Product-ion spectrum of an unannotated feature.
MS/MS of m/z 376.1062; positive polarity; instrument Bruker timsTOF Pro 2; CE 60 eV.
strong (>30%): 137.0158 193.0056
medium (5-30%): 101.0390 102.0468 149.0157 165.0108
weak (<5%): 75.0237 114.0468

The [M+H]+ assignment implies a neutral mass of 376.1062 - 1.0073 = 375.0989 Da.
Formula: C18H18ClN3O4, +0.9 ppm, RDBE 11 (one of 130 candidates at 10 ppm).
Annotated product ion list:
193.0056 C10H6ClO2+, loss of C8H13N3O2
165.0108 C9H6ClO+, loss of C9H13N3O3
137.0158 C8H6Cl+, loss of C10H13N3O4
102.0468 C8H6+, loss of C10H13ClN3O4
101.0390 C8H5+, loss of C10H14ClN3O4
Fragmentation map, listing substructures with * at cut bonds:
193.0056 *C(=O)c1oc2c(Cl)cccc2c1C
165.0108 *c1oc2c(Cl)cccc2c1C
The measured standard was 2-[(2R,4R)-1-(7-chloro-3-methyl-1-benzofuran-2-carbonyl)-4-methoxypyrrolidin-2-yl]-5-methyl-1,3,4-oxadiazole (C18H18ClN3O4), SMILES COC1CC(c2nnc(C)o2)N(C(=O)c2oc3c(Cl)cccc3c2C)C1.
